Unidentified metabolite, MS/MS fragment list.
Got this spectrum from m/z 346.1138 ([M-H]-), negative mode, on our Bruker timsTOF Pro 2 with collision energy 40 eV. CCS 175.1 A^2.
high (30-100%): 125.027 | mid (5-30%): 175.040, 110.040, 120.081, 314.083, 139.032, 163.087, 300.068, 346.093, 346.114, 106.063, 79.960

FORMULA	C15H22FNO5S
SMILES	COc1cc(F)ccc1NS(=O)(=O)CC(OC)C1CCOCC1
